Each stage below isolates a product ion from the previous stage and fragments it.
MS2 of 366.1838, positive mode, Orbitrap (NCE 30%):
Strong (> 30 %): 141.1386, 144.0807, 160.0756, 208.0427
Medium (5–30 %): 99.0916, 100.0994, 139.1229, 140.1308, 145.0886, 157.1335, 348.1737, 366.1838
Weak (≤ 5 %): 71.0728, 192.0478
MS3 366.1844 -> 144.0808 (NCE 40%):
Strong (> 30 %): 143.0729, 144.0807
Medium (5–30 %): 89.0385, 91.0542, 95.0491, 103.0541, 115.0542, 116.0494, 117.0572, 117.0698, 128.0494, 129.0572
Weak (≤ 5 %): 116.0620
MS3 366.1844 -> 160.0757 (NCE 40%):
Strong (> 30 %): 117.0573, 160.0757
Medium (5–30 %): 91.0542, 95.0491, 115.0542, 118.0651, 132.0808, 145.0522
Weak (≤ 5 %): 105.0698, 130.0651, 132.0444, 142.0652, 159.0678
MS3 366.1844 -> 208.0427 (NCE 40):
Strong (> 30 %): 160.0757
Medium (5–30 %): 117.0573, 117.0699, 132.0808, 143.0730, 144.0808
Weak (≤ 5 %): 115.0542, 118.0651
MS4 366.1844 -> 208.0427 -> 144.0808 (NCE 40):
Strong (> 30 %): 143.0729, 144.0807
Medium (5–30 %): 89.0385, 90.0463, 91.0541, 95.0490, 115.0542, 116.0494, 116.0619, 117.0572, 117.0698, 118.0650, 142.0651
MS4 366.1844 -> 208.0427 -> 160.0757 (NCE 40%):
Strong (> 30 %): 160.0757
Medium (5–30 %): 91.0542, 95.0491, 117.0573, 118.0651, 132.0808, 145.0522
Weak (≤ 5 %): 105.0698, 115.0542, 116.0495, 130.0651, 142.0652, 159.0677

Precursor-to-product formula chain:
C18H28N3O3S+ -(C8H18N2O3S)-> C10H10N+
C18H28N3O3S+ -(C8H18N2O)-> C10H10NO2S+ -(O2S)-> C10H10N+
C18H28N3O3S+ -(C8H18N2O)-> C10H10NO2S+ -(OS)-> C10H10NO+
Adduct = [M+H]+
Formula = C18H27N3O3S
Smiles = Cc1c(S(=O)(=O)N2CCN(CC(C)(C)O)CC2)c2ccccc2n1C
